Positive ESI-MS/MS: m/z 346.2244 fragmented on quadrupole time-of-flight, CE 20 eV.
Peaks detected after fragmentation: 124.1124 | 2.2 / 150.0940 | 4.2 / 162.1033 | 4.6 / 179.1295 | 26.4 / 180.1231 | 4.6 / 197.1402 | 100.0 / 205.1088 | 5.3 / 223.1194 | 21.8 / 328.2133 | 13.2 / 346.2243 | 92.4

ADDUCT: [M+H]+
NEUTRAL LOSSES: H2O (water) to 328.2133
FORMULA: C18H27N5O2
GROUPS: amide; alcohol
SMILES: CC(C)Cc1c[nH]c(C(=O)NCC2CC(c3nncn3C)CC2O)c1
